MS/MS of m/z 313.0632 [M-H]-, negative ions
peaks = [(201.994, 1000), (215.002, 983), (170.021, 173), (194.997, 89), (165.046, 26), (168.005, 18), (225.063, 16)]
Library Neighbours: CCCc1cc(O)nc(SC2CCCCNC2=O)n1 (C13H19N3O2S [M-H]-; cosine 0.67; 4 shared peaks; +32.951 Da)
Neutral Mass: 314.0701
Formula: C14H13F3N2OS
Fragments: 215.002 C9H4F3NS-; 201.994 C8H3F3NS-; 170.021 C8H3F3N-
Smiles: CC(Sc1ccc(C#N)c(C(F)(F)F)c1)C(=O)NC1CC1
Name: 2-{[4-cyano-3-(trifluoromethyl)phenyl]sulfanyl}-N-cyclopropylpropanamide
Instrument: Bruker timsTOF Pro 2
Collision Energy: 40 eV
Ccs: 177.5
